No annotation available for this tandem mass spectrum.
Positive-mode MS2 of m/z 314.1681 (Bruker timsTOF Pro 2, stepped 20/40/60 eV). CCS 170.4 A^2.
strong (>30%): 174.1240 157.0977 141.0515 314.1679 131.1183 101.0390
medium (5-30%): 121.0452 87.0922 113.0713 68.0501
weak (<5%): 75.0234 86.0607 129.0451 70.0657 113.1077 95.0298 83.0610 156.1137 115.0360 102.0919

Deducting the [M+H]+ adduct from the precursor gives 314.1681 - 1.0073 = 313.1608 Da.
Within 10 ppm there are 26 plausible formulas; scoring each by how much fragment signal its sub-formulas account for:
C10H19N9O3 -0.8 ppm, 72%
C15H21F2N3O2 +2.0 ppm, 99%
C14H23N3O5 -9.4 ppm, 65%
With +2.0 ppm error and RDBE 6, C15H21F2N3O2 fits the fragments better than the alternatives.
Breaking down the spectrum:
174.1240 C7H16N3O2+, loss of C8H6F2
157.0977 C7H13N2O2+, loss of C8H9F2N
141.0515 C8H7F2+, loss of C7H15N3O2
131.1183 C6H15N2O+, loss of C9H7F2NO
121.0452 C8H6F+, loss of C7H16FN3O2
113.0713 C5H9N2O+, loss of C10H13F2NO
101.0390 C8H5+, loss of C7H17F2N3O2
87.0922 C4H11N2+, loss of C11H11F2NO2
68.0501 C4H6N+, loss of C11H16F2N2O2
The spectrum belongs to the C15H21F2N3O2 compound CC(NC(=O)N1CC(O)C(N(C)C)C1)c1ccc(F)cc1F.
